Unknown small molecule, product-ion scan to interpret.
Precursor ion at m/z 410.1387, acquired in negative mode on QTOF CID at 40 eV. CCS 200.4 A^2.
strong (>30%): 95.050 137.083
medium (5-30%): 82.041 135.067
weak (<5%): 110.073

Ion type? [M-H]-
Which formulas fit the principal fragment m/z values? 137.083 C6H9N4-, 135.067 C6H7N4-, 110.073 C5H8N3-, 95.050 C6H7O-, 82.041 C3H4N3-
Formula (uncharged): C21H22ClN5O2
Ring/double-bond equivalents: 13
Predicted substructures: methoxy, urea, benzene ring, aryl chloride
SMILES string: COc1ccccc1C(NC(=O)N1CCn2nc(C)nc2C1)c1ccccc1Cl
